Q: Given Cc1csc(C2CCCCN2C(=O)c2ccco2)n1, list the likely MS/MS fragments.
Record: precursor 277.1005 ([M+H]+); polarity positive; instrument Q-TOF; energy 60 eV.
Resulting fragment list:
# strong [> 30 %]
95.0133 [C5H3O2+]
# medium [5–30 %]
150.0375 [C8H8NS+] 137.0296 [C7H7NS+]
# weak [≤ 5 %]
112.0218 [C5H6NS+] 138.0373 [C7H8NS+] 100.0220 [C4H6NS+] 72.0035 113.0293 [C5H7NS+]
CCS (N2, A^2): 159.0
